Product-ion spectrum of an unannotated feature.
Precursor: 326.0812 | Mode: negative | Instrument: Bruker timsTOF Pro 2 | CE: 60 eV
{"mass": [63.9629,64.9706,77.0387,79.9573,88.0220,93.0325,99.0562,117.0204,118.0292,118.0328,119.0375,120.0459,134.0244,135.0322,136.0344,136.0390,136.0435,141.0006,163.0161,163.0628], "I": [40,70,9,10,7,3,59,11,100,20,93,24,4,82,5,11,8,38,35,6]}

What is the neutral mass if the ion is [M-H]-? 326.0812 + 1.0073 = 327.0885 Da.
There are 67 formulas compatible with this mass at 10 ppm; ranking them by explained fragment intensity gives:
C13H17N3O5S -1.3 ppm, 100%
C12H20F2NO3PS +4.6 ppm, 90%
C10H18FN3O6S -4.8 ppm, 84%
C11H19F2N3O2S2 -0.6 ppm, 82%
C11H11F2N7O3 -2.0 ppm, 81%
Peak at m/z 99.0562: consistent with C4H7N2O- from C13H17N3O5S, impossible for C12H20F2NO3PS.
Fragment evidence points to C13H17N3O5S; deviation -1.3 ppm, 7 rings plus double bonds.
Annotated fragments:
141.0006 C6H5O2S-, loss of C7H11N3O3
135.0322 C7H5NO2-, loss of C6H11N2O3S
120.0459 C7H6NO-, loss of C6H10N2O4S
119.0375 C7H5NO-, loss of C6H11N2O4S
118.0292 C7H4NO-, loss of C6H12N2O4S
99.0562 C4H7N2O-, loss of C9H9NO4S
79.9573 O3S-, loss of C13H16N3O2
64.9706 HO2S-, loss of C13H15N3O3
63.9629 O2S-, loss of C13H16N3O3
Matched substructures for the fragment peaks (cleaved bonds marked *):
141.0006 *c1cccc(S(*)(=O)=O)c1
135.0322 *ONC(=O)c1cccc(*)c1
120.0459 *NC(=O)c1cccc(*)c1
119.0375 *NC(=O)c1cccc(*)c1
What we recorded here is N-ethoxy-3-[(3-oxopiperazin-1-yl)sulfonyl]benzamide, with formula C13H17N3O5S and SMILES CCONC(=O)c1cccc(S(=O)(=O)N2CCNC(=O)C2)c1.
